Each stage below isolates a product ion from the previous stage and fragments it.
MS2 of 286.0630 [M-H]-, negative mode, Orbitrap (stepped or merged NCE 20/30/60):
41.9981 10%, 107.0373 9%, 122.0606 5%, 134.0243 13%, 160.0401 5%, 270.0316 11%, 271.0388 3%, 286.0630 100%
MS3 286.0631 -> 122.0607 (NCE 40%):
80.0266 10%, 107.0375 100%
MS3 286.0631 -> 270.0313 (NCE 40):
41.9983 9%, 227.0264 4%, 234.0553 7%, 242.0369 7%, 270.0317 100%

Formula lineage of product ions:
C16H13ClNO2- -(C9H5ClO)-> C7H8NO-
C16H13ClNO2- -(CH4)-> C15H9ClNO2-
MolecularFormula: C16H14ClNO2
What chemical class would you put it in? Phenylpropanoids and polyketides > Cinnamic acids and derivatives > Cinnamic acid amides
Candidate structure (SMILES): c1(Cl)ccc(C=CC(=O)Nc2cccc(OC)c2)cc1
